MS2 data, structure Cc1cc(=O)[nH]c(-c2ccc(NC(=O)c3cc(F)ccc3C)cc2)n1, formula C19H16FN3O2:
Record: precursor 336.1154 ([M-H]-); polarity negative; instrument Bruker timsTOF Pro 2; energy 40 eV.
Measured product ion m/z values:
# INTERMEDIATE, 5–30 %
293.1106,336.1157 [C19H15FN3O2-],117.0466,253.0776
# DOMINANT, > 30 %
226.0624 [C12H8N3O2-],200.0838,109.0461 [C7H6F-],183.0566 [C11H7N2O-]
